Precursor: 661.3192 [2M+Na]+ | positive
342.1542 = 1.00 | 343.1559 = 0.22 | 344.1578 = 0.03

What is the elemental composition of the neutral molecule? C15H21N5O3. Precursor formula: C30H42N10NaO6+. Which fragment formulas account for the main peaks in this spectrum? 342.1542 C15H21N5NaO3+. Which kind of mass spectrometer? Bruker timsTOF Pro 2. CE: 40 eV. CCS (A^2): 259.8.
